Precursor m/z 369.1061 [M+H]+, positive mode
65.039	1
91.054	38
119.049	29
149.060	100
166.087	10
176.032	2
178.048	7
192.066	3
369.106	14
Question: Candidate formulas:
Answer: C10H21ClF3N4O3P (-1.0 ppm), C17H15F3N2O4 (+1.2 ppm), C14H22ClF5OS (-3.2 ppm); 140 CHNOPSFCl formulas within 10 ppm
Question: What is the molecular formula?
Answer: C17H15F3N2O4
Question: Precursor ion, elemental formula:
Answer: C17H16F3N2O4+
Question: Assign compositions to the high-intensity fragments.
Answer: 178.048 C7H7F3NO+, 149.060 C9H9O2+, 119.049 C8H7O+, 91.054 C7H7+
Question: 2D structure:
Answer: O=C(NCCc1ccc2c(c1)OCO2)Nc1ccc(OC(F)(F)F)cc1
Question: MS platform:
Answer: Bruker timsTOF Pro 2
Question: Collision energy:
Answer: stepped 20/40/60 eV
Question: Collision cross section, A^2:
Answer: 181.0
